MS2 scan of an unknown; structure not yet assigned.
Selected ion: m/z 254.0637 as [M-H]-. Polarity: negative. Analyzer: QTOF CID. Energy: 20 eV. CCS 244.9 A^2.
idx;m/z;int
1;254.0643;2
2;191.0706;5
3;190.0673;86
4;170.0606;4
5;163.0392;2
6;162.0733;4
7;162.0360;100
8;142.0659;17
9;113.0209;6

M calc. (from [M-H]-): 254.0637 + 1.0073 = 255.0710 Da
formula_candidates=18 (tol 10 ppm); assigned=C12H11F2NO3; error=+1.1 ppm; rdbe=7
Identify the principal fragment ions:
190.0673 C11H9FNO-, loss of CHFO2
170.0606 C11H8NO-, loss of CH2F2O2
162.0360 C9H5FNO-, loss of C3H5FO2
113.0209 C6H3F2-, loss of C6H7NO3
Possible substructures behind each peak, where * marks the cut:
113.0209 *c1cccc(F)c1F
This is (2R)-1-(2,3-difluorobenzoyl)pyrrolidine-2-carboxylic acid (C12H11F2NO3): O=C(O)C1CCCN1C(=O)c1cccc(F)c1F
